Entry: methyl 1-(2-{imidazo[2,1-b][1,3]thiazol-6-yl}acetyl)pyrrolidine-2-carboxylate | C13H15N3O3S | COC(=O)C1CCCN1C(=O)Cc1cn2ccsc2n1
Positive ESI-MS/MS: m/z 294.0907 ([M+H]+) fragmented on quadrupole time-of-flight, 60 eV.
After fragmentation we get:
strong (>30%): 111.002 137.017 [C6H5N2S+]
medium (5-30%): 110.006
weak (<5%): 70.065 [C4H8N+] 165.012 [C7H5N2OS+]
